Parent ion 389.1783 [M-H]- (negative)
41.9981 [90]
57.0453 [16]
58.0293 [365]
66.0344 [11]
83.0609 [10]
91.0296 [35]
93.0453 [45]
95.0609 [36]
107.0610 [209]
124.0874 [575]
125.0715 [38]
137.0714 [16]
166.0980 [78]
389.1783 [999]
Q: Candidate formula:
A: C23H23FN4O
Q: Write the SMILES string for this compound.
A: c1(F)ccc2[nH]c(-c3ccccc3)c(CCC(=O)NCCc3cnn(C)c3)c2c1
Q: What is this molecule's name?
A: 3-(5-fluoro-2-phenyl-1H-indol-3-yl)-N-[2-(1-methyl-1H-pyrazol-4-yl)ethyl]propanamide
Q: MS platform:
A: Orbitrap ID-X
Q: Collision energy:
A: NCE 20/45/60 merged
